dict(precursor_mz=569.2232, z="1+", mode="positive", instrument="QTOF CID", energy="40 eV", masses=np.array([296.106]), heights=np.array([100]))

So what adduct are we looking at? [2M+Na]+. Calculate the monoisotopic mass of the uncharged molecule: 273.1165. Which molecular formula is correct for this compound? C16H16FNO2. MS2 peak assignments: 296.106 C16H16FNNaO2+.
